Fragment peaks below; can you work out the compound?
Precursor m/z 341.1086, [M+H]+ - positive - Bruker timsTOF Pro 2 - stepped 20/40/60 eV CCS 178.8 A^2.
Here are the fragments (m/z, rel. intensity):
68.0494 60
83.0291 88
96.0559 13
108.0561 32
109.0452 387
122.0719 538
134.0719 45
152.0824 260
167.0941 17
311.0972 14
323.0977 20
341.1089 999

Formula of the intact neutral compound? C14H17FN4O3S
Q: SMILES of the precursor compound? C1CC(c2nnc(CNS(=O)(=O)c3cc(F)ccc3C)[nH]2)CO1
